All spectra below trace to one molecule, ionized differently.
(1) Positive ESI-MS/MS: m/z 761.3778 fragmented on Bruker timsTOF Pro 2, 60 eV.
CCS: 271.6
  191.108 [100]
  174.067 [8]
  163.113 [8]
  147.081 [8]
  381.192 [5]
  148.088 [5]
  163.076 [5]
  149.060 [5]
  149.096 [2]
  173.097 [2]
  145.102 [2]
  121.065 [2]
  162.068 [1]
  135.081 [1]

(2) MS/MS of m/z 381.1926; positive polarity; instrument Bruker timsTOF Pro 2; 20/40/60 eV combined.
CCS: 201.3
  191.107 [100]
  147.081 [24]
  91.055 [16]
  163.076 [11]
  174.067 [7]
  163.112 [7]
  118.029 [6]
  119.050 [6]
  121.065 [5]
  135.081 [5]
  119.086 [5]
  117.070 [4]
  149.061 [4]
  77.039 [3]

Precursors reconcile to 380.1853 from 761.3778 as [2M+H]+; 380.1853 from 381.1926 as [M+H]+.
FORMULA	C21H24N4O3
FRAGMENTS	from the [M+H]+ precursor, 191.107 C12H15O2+; 174.067 C9H8N3O+; 163.076 C10H11O2+; 147.081 C10H11O+; 91.055 C7H7+
SMILES	CCOc1cc2c(cc1CNC(=O)c1ccc3c(c1)nnn3CC)OC(C)C2
NAME	N-[(5-ethoxy-2-methyl-2,3-dihydro-1-benzofuran-6-yl)methyl]-1-ethyl-1H-1,2,3-benzotriazole-5-carboxamide
